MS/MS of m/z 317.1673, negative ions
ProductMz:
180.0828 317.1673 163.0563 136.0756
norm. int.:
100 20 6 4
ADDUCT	[M-H]-
CANDIDATE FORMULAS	C18H23FN2O2 (+0.7 ppm), C16H28FO3P (-4.5 ppm), C10H22N8O4 (-5.7 ppm); 25 CHNOPSFCl formulas within 10 ppm
FORMULA	C18H23FN2O2
FRAGMENTS	180.0828 C10H11FNO-, 163.0563 C10H8FO-, 136.0756 C8H10NO-
NAME	N-[2-(3,5-dimethyl-1,2-oxazol-4-yl)propan-2-yl]-3-(4-fluorophenyl)butanamide
SMILES	Cc1noc(C)c1C(C)(C)NC(=O)CC(C)c1ccc(F)cc1
INSTRUMENT	Bruker timsTOF Pro 2
COLLISION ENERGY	stepped 20/40/60 eV
CCS	176.7
